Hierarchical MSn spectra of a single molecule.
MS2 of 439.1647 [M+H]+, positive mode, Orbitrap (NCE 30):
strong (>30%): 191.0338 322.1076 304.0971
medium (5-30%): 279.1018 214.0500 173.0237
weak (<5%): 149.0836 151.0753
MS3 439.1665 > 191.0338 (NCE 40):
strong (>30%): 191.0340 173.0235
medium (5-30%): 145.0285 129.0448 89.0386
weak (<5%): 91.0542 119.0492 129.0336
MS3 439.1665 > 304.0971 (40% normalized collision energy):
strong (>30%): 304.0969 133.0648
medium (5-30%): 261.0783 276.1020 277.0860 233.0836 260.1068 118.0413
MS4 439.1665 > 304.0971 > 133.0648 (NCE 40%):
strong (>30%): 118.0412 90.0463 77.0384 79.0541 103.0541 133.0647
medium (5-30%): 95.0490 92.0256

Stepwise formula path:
C27H23N2O4+ -(C8H9NO)-> C19H14NO3+ -(C10H5NO2)-> C9H9O+
1. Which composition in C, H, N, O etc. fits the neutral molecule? C27H22N2O4
2. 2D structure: COc1ccc(C(CNC(=O)c2cc3ccccc3oc2=O)c2c[nH]c3ccccc23)cc1
